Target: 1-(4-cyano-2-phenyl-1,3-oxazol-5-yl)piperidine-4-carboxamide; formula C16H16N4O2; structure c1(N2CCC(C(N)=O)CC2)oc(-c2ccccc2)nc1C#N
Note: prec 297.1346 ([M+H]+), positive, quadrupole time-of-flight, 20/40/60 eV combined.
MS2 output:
{(77.0385 : 463) (105.0336 : 594) (141.0452 : 62) (169.0402 : 72) (224.1187 : 77) (252.1138 : 188) (280.1086 : 115) (297.1351 : 999)}
